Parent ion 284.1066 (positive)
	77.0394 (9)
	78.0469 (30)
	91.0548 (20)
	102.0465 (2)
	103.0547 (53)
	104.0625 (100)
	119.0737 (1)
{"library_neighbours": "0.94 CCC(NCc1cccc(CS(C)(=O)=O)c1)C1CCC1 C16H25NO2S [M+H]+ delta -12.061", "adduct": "[M+H]+", "neutral_mass": "283.0991", "formula": "C12H17N3O3S", "fragments": "104.0625 C8H8+; 103.0547 C8H7+; 78.0469 C6H6+", "smiles": "NS(=O)(=O)Cc1ccc(CNC(=O)N2CCC2)cc1", "instrument": "Bruker timsTOF Pro 2", "collision_energy": "60 eV", "ccs": "165.2"}
